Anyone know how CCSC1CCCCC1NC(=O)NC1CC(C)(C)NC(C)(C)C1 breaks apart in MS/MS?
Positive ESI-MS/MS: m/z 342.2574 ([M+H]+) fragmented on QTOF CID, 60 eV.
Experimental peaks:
# above 30% of base peak
110.061 / 84.081 / 81.070
# 5-30%
183.150 / 143.090 / 123.117 / 98.097 / 95.086 / 92.050 / 84.044 / 82.065 / 79.055 / 77.039 / 75.027 / 67.042
# below 5%
68.050
Collision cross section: 189.0
